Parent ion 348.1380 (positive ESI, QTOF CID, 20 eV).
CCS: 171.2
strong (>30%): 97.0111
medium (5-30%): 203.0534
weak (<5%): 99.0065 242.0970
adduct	[M+H]+
candidate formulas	C17H21N3O3S (+1.0 ppm), C12H21F4N3O2S (+4.8 ppm), C10H21F3N5O3P (-7.7 ppm), C14H23Cl2N5O (+7.9 ppm); 70 CHNOPSFCl formulas within 10 ppm
formula	C17H21N3O3S
fragments	203.0534 C12H11OS+; 97.0111 C5H5S+
name	{2-[methyl({4-[(thiophen-2-yl)methoxy]phenyl}methyl)amino]propanoyl}urea
smiles	CC(C(=O)NC(N)=O)N(C)Cc1ccc(OCc2cccs2)cc1
